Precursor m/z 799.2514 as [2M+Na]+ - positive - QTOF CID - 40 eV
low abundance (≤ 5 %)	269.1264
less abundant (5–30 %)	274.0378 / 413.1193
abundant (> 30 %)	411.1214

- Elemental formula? C17H20N6O3S
- Molecule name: 1-cyclopentyl-5-({[3-(3,4-dimethoxyphenyl)-1,2,4-oxadiazol-5-yl]methyl}sulfanyl)-1H-1,2,3,4-tetrazole
- Identify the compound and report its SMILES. COc1ccc(-c2noc(CSc3nnnn3C3CCCC3)n2)cc1OC
